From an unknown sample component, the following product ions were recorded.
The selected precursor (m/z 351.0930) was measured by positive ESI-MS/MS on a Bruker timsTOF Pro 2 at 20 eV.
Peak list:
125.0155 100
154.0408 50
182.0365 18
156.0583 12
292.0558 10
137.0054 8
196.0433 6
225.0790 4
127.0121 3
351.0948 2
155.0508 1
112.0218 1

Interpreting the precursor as [M+H]+ gives M = 351.0930 - 1.0073, i.e. 350.0857 Da.
Formula: C17H19ClN2O2S, +0.4 ppm, RDBE 9 (one of 116 candidates at 10 ppm).
Fragments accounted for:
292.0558 C15H15ClNOS+, loss of C2H5NO
225.0790 C11H14ClN2O+, loss of C6H6OS
196.0433 C9H10NO2S+, loss of C8H10ClN
182.0365 C9H9ClNO+, loss of C8H11NOS
156.0583 C8H11ClN+, loss of C9H9NO2S
154.0408 C8H9ClN+, loss of C9H11NO2S
137.0054 C7H5OS+, loss of C10H15ClN2O
125.0155 C7H6Cl+, loss of C10H14N2O2S; chlorobenzyl
Interpreted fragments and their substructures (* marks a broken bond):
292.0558 *C(CC(=O)N(C)Cc1cccc(Cl)c1)c1cccs1
225.0790 *NC(*)CC(=O)N(C)Cc1cccc(Cl)c1
196.0433 *C(=O)CC(NC(C)=O)c1cccs1
182.0365 *C(=O)N(C)Cc1cccc(Cl)c1
Our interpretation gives N-[(3-chlorophenyl)methyl]-3-acetamido-N-methyl-3-(thiophen-2-yl)propanamide (C17H19ClN2O2S): Clc1cccc(CN(C)C(=O)CC(NC(C)=O)c2cccs2)c1
